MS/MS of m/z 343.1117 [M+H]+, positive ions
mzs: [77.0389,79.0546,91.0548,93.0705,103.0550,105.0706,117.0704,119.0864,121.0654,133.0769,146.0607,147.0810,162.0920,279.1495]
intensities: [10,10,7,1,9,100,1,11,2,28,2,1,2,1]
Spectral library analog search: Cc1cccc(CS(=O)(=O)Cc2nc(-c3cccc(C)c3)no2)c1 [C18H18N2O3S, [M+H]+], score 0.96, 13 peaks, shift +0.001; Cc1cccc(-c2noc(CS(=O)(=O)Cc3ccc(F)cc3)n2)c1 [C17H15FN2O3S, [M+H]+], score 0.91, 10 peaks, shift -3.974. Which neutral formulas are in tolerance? C18H18N2O3S (+1.8 ppm), C15H25ClF2S2 (-2.9 ppm), C12H18ClF3N4O2 (-7.6 ppm); 87 CHNOPSFCl formulas within 10 ppm. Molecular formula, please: C18H18N2O3S. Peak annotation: 133.0769 C8H9N2+; 105.0706 C8H9+; 103.0550 C8H7+; 79.0546 C6H7+; 77.0389 C6H5+. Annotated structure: Cc1ccc(-c2noc(CS(=O)(=O)Cc3cccc(C)c3)n2)cc1. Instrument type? Bruker timsTOF Pro 2. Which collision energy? 20/40/60 eV combined. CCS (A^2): 172.5.
